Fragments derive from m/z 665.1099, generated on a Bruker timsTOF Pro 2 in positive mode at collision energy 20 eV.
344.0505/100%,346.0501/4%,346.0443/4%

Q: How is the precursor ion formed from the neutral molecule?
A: [2M+Na]+
Q: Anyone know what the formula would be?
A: C14H15N3O2S2
